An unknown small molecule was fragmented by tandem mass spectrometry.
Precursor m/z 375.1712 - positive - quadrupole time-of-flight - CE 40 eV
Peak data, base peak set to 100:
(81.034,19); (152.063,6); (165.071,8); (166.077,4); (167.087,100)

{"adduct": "[M+H]+", "formula": "C23H22N2O3", "smiles": "O=C(NC(c1ccccc1)c1ccccc1)C1CC(=O)N(Cc2ccco2)C1"}
